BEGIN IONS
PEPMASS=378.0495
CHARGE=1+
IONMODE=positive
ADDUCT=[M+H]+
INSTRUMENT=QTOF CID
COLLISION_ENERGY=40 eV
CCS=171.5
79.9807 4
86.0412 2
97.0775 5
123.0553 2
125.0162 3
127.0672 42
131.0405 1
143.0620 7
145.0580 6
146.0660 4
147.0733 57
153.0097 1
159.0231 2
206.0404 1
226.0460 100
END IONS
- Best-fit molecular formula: C14H14ClF2N3O3S
- Predicted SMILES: Cc1nn(C)c(S(=O)(=O)NC2COc3cccc(Cl)c32)c1C(F)F
